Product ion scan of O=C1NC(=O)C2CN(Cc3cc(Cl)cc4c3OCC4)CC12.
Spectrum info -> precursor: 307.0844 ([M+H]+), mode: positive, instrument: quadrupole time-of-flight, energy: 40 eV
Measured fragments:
77.0389 33 C6H5+
103.0548 137 C8H7+
132.0574 56
139.0312 449 C8H8Cl+
167.0262 999 C9H8ClO+
Ion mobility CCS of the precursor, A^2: 168.7
